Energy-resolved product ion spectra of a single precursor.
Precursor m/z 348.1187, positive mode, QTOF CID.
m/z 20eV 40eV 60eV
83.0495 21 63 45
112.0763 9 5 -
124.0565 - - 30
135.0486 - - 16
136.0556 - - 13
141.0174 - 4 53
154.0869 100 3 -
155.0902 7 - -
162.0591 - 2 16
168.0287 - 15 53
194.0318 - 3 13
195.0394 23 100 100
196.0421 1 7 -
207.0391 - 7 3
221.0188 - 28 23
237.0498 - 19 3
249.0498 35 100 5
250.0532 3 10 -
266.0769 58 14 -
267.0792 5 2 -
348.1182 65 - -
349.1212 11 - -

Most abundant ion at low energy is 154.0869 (C8H12NO2+); at high energy it is 195.0394 (C9H8FN2S+).
Ion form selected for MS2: [M+H]+. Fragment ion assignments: 266.0769 C12H13FN3OS+; 249.0498 C12H10FN2OS+; 237.0498 C11H10FN2OS+; 221.0188 C10H6FN2OS+; 195.0394 C9H8FN2S+; 154.0869 C8H12NO2+; 83.0495 C5H7O+. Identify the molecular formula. C17H18FN3O2S. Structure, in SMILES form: CC1CC1C(=O)NCCC(=O)Nc1scnc1-c1ccc(F)cc1.
